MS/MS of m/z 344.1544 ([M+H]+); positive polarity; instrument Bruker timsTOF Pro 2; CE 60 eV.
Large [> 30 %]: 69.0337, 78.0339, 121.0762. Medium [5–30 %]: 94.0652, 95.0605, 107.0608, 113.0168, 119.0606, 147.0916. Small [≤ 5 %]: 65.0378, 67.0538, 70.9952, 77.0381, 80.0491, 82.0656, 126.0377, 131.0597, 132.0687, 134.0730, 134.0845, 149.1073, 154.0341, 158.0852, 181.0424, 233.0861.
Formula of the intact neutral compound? C17H21N5OS. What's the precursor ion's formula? C17H22N5OS+. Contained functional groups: amide, tertiary amine, pyridine, piperazine, thiazole. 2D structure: O=C(Nc1nc(CN2CCN(c3ccccn3)CC2)cs1)C1CC1.
